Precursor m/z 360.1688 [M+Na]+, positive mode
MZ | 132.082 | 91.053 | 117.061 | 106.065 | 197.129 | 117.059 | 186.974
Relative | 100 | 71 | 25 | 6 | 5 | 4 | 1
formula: C20H23N3O2
fragments: 132.082 C9H10N+; 106.065 C7H8N+; 91.053 C7H7+
smiles: O(C)Cc1ccccc1NC(C)c1nnc(-c2ccc(C)c(C)c2)o1
name: N-{1-[5-(3,4-dimethylphenyl)-1,3,4-oxadiazol-2-yl]ethyl}-2-(methoxymethyl)aniline
instrument: Bruker timsTOF Pro 2
collision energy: 60 eV
ccs: 194.0
